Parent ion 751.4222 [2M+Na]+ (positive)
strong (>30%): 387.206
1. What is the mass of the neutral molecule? 364.2162
2. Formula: C20H29FN2O3
3. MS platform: Bruker timsTOF Pro 2
4. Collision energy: 40 eV
5. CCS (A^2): 268.0
